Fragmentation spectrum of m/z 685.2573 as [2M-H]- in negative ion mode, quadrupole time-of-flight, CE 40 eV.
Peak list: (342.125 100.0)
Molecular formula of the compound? C18H18FN3O3.
